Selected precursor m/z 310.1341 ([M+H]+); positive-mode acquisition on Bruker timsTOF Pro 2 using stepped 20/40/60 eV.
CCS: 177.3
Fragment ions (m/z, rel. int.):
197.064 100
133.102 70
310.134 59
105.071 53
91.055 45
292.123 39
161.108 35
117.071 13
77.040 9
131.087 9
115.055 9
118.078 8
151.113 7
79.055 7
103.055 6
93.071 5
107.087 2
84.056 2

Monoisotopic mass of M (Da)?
309.1259
Annotation, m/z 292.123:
C13H18N5OS+
Informative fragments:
77.040 = phenyl
Molecular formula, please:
C13H19N5O2S
What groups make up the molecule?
sulfonamide, benzene ring
Candidate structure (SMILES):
S(=O)(=O)(NCc1nnn(C)n1)c1ccc(C(C)(C)C)cc1
